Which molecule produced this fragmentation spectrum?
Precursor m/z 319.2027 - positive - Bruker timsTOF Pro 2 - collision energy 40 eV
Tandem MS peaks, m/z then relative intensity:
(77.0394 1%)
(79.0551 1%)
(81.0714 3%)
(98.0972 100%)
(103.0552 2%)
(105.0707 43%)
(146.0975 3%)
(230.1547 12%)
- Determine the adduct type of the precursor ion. [M+H]+
- What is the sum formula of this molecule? C18H26N2O3
- Structure, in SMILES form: Cc1ccc(CC(=O)N2CCCC(N(C)CC(=O)O)CC2)cc1
- Exam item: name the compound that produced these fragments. 2-[methyl({1-[2-(4-methylphenyl)acetyl]azepan-4-yl})amino]acetic acid
